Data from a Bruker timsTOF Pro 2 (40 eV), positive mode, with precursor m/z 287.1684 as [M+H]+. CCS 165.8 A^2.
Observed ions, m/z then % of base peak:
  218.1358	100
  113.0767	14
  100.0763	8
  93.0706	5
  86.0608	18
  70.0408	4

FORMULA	C13H20F2N4O
GROUPS	tertiary amine, morpholine
SMILES	FC1(F)CCC(CN2CCOCC2c2nc[nH]n2)CC1
